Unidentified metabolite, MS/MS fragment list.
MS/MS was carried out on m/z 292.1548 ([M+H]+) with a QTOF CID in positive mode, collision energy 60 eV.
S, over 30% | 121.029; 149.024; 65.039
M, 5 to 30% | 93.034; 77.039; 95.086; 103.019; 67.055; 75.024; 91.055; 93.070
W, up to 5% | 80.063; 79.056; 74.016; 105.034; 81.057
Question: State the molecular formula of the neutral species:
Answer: C16H21NO4
Question: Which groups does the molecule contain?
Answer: carboxylic acid, amide, methoxy, benzene ring
Question: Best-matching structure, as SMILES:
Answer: COC1C(C)C(NC(=O)c2cccc(C(=O)O)c2)C1(C)C
